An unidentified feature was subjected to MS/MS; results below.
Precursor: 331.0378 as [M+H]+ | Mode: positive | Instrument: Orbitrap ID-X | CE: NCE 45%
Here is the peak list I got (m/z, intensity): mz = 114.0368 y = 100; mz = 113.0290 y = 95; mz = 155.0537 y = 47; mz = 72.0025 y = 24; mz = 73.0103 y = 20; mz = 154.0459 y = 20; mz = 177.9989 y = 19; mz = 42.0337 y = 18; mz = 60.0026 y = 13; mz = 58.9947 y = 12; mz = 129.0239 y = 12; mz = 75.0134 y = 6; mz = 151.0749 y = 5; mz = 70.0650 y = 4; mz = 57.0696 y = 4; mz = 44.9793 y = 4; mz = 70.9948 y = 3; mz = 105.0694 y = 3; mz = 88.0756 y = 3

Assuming [M+H]+, subtracting the adduct gives 331.0378 - 1.0073 = 330.0305 Da for the neutral.
Accurate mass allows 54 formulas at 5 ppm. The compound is C13H12F2N2O2S2 (-0.9 ppm, 8 rings plus double bonds).
Product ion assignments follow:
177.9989 C5H8NO2S2+, loss of C8H5F2N
154.0459 C8H6F2N+, loss of C5H7NO2S2
114.0368 C5H8NS+, loss of C8H5F2NO2S
113.0290 C5H7NS+, loss of C8H6F2NO2S
42.0337 C2H4N+, loss of C11H9F2NO2S2
Each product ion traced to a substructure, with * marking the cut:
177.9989 *S(=O)(=O)c1sc(C)nc1C
154.0459 *N1CCc2c(F)cc(F)cc21
114.0368 *c1sc(C)nc1C
113.0290 *c1sc(C)nc1C
Our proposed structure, Cc1nc(C)c(S(=O)(=O)N2CCc3c(F)cc(F)cc32)s1, matches the formula C13H12F2N2O2S2.
Some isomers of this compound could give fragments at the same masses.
